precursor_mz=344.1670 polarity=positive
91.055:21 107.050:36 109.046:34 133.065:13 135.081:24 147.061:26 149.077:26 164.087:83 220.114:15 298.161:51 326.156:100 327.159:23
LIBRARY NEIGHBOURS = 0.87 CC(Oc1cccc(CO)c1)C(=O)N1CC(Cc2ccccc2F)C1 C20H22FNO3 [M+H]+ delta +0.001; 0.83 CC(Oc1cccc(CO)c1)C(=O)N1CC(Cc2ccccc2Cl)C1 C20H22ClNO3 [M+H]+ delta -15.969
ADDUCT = [M+H]+
CANDIDATE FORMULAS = C20H22FNO3 (+3.9 ppm), C18H24F3NS (+4.6 ppm), C14H31Cl2N3S (-5.4 ppm), C16H25NO7 (-9.8 ppm); 47 CHNOPSFCl formulas within 10 ppm
FORMULA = C20H22FNO3
FRAGMENTS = 326.156 C20H21FNO2+; 298.161 C19H21FNO+; 164.087 C10H11FN+; 149.077 C10H10F+; 109.046 C7H6F+
DIAGNOSTIC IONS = 109.046 = fluorobenzyl
SMILES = CC(Oc1cccc(CO)c1)C(=O)N1CCCC1c1cccc(F)c1
INSTRUMENT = Bruker timsTOF Pro 2
COLLISION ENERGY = 20/40/60 eV combined
CCS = 177.4
